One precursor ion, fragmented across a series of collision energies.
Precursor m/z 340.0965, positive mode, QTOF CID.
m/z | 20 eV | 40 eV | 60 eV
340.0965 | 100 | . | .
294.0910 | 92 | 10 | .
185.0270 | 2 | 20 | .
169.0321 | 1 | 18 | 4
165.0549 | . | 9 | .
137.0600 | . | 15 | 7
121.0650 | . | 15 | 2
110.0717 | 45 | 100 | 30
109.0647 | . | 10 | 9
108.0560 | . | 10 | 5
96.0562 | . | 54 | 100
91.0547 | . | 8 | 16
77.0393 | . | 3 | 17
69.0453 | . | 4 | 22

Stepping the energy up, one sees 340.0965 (C14H18N3O5S+) lose its lead to 96.0562 (C4H6N3+).
Q: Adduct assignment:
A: [M+H]+
Q: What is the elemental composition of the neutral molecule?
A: C14H17N3O5S
Q: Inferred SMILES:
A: CCn1cc(NS(=O)(=O)c2ccc(OC)c(CC(=O)O)c2)cn1
